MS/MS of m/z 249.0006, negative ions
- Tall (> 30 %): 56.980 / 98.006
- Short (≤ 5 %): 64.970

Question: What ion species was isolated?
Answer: [M-H]-
Question: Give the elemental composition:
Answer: C7H10N2O4S2
Question: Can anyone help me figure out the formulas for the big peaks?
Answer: 98.006 C4H4NS-
Question: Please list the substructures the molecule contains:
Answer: carboxylic acid; sulfonamide; thiazole
Question: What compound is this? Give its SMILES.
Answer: c1(S(=O)(=O)N(C)CC(=O)O)cnc(C)s1
Question: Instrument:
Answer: Orbitrap ID-X
Question: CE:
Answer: 60% (normalized)
